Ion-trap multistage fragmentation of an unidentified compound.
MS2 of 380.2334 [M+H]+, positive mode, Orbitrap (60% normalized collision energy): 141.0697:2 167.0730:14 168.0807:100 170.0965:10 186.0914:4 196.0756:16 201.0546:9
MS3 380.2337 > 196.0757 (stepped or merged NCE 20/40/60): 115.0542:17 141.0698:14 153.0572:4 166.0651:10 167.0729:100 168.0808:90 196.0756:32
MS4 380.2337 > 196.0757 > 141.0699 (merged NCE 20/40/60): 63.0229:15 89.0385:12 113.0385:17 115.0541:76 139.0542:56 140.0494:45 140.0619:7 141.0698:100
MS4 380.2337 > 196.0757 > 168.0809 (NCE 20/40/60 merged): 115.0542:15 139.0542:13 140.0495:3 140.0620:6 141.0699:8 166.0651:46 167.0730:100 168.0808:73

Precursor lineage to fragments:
C23H30N3O2+ -(C10H20N2O)-> C13H10NO+ -(C2HNO)-> C11H9+
C23H30N3O2+ -(C10H20N2O)-> C13H10NO+ -(CO)-> C12H10N+
Question: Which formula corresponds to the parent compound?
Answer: C23H29N3O2
Question: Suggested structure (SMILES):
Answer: C1CCc2c1nc1ccccc1c2C(=O)N1CCCC(CNC(=O)C(C)C)C1
